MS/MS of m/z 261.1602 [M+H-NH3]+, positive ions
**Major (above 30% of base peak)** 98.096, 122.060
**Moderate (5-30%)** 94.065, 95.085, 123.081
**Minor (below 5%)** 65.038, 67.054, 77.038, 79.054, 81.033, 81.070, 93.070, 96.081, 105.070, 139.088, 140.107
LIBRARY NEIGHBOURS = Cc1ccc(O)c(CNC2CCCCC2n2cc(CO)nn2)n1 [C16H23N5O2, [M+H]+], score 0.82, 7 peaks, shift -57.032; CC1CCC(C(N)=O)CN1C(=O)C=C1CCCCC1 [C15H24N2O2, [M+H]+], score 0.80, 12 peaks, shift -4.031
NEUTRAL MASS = 277.1790
FORMULA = C15H23N3O2
FRAGMENTS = 140.107 C8H14NO+, 123.081 C8H11O+, 122.060 C7H8NO+, 98.096 C6H12N+, 95.085 C7H11+, 94.065 C6H8N+, 79.054 C6H7+, 67.054 C5H7+
GROUPS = amide
SMILES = Cc1cc(C)c(C(=O)NC2(CC(N)=O)CCCCC2)[nH]1
INSTRUMENT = Bruker timsTOF Pro 2
COLLISION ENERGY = 40 eV
CCS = 159.8
